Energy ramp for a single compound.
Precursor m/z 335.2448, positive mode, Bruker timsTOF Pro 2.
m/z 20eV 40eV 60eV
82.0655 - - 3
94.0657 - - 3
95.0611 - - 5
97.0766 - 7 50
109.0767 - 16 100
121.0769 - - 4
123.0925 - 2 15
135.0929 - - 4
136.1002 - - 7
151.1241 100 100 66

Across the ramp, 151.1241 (C9H15N2+) is the base peak at the low end and 109.0767 (C6H9N2+) at the high end.
- Which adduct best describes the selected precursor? [M+H]+
- Fragment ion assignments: 151.1241 C9H15N2+, 123.0925 C7H11N2+, 109.0767 C6H9N2+, 97.0766 C5H9N2+
- Formula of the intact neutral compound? C18H30N4O2
- SMILES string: Cn1cc(CN2CCN(C(=O)C3CCCO3)CC2)c(C(C)(C)C)n1
